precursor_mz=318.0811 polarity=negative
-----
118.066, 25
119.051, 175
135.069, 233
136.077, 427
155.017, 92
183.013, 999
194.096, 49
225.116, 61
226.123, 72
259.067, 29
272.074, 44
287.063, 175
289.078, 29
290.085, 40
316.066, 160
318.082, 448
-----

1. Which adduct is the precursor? [M-H]-
2. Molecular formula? C16H17NO4S
3. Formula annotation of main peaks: 290.085 C15H16NO3S-, 287.063 C15H13NO3S-, 272.074 C15H14NO2S-, 183.013 C8H7O3S-, 155.017 C7H7O2S-, 136.077 C8H10NO-, 135.069 C8H9NO-, 119.051 C8H7O-
4. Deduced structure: O=S(=O)(Nc1ccc(CCO)cc1)c1ccc2c(c1)COC2
5. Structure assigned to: N-[4-(2-hydroxyethyl)phenyl]-1,3-dihydro-2-benzofuran-5-sulfonamide
6. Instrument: Bruker timsTOF Pro 2
7. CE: 40 eV
8. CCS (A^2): 178.0
